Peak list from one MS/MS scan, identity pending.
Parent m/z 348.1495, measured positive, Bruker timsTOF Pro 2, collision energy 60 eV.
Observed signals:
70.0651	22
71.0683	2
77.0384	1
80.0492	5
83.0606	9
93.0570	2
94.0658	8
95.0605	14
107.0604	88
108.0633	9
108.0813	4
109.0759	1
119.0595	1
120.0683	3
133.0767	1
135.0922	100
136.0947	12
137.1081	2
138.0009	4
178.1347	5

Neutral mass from [M+H]+: 348.1495 - 1.0073 = 347.1422 Da.
For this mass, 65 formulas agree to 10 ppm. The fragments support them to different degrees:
C16H21N5O2S +1.8 ppm, 99%
C13H19F2N5O4 +4.9 ppm, 99%
C12H21N5O7 -5.4 ppm, 99%
NOTE: C16H21N5O2S and C12H21N5O7 tie on coverage -> reporting C16H21N5O2S (+1.8 ppm, RDBE 9)
Fragments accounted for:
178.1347 C10H16N3+, loss of C6H6N2O2S
135.0922 C8H11N2+, loss of C8H11N3O2S
107.0604 C6H7N2+, loss of C10H15N3O2S
95.0605 C5H7N2+, loss of C11H15N3O2S
94.0658 C6H8N+, loss of C10H14N4O2S
83.0606 C4H7N2+, loss of C12H15N3O2S
70.0651 C4H8N+, loss of C12H14N4O2S
Substructures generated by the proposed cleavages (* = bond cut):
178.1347 *CN1CCC(c2cnn(C)c2)CC1
95.0605 *C(*)c1cnn(C)c1
94.0658 *CN1CCC(*)CC1
83.0606 *c1cnn(C)c1
Conclusion: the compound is Cn1cc(C2CCN(CC(=O)Nc3sccc3C(N)=O)CC2)cn1, formula C16H21N5O2S.
